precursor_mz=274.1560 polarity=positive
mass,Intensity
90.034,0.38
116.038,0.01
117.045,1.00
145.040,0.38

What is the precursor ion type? [M+H]+. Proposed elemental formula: C15H19N3O2. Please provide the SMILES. C1COC(C)(C)CC1NC(=O)c1cc2cccnc2[nH]1. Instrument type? Bruker timsTOF Pro 2. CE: 60 eV.
